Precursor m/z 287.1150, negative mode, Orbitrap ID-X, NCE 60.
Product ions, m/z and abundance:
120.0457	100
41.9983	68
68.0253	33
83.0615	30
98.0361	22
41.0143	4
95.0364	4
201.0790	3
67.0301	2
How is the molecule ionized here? [M-H]-
Identify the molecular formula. C14H16N4O3
Annotate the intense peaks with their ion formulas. 120.0457 C7H6NO-, 68.0253 C2H2N3-, 41.9983 CNO-
Which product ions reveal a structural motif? 41.9983 = cyanate
Calculate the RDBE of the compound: 9
Structure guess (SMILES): CC(C)n1ncnc1CNC(=O)c1cccc(C(=O)O)c1
